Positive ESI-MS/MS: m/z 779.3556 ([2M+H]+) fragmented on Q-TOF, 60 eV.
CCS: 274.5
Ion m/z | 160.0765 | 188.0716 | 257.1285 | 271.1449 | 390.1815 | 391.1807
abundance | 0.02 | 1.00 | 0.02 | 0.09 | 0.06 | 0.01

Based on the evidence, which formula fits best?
C23H23N3O3
Functional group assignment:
amide; lactam; benzene ring; piperidine
Which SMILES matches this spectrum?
c12ccccc1oc(C1CCCCN1C(=O)c1cccc(N3CCCC3=O)c1)n2
